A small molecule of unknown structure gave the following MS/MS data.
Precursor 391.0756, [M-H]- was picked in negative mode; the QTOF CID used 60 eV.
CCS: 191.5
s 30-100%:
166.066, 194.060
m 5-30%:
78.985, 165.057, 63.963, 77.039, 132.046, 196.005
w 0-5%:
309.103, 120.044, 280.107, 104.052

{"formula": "C21H16N2O4S", "smiles": "CS(=O)(=O)c1ccccc1NC(=O)c1cc(-c2ccco2)nc2ccccc12"}
